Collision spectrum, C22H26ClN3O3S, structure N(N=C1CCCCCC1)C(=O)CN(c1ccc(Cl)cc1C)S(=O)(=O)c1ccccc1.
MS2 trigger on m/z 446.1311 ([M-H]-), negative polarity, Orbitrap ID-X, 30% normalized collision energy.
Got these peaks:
(141.0007 82%); (156.0114 9%); (195.0321 3%); (249.1154 4%); (280.0194 100%); (337.0406 5%)
